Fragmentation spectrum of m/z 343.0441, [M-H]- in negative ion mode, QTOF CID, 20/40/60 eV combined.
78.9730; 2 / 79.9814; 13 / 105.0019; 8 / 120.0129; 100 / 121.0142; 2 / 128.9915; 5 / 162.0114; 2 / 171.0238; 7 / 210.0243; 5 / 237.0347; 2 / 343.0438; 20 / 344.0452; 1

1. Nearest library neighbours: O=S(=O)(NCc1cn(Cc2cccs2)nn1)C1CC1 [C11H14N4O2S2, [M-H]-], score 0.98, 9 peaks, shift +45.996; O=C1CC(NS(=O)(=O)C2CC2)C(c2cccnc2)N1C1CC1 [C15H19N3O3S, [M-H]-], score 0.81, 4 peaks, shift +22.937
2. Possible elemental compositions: C13H14ClFN4O2S (+1.1 ppm), C9H4F4N10O (+2.4 ppm), C9H7F3N10S (-4.1 ppm); 126 CHNOPSFCl formulas within 10 ppm
3. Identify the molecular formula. C13H14ClFN4O2S
4. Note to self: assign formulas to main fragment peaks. 120.0129 C3H6NO2S-; 105.0019 C3H5O2S-; 79.9814 H2NO2S-
5. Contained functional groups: sulfonamide, benzene ring, aryl fluoride, aryl chloride
6. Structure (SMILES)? O=S(=O)(NCc1cn(Cc2cccc(Cl)c2F)nn1)C1CC1
